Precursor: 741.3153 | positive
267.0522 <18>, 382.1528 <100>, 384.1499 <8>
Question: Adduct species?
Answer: [2M+Na]+
Question: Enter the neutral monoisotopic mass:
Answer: 359.1627
Question: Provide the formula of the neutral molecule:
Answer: C14H25N5O4S
Question: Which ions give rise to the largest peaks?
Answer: 267.0522 C8H12N4NaO3S+
Question: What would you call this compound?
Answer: N-[2-(methoxymethyl)-5H,6H,7H,8H-[1,2,4]triazolo[1,5-a]pyridin-8-yl]-2,6-dimethylmorpholine-4-sulfonamide
Question: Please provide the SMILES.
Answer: COCc1nc2n(n1)CCCC2NS(=O)(=O)N1CC(C)OC(C)C1
Question: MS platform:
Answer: Bruker timsTOF Pro 2
Question: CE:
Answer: 40 eV
Question: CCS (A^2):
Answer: 260.8
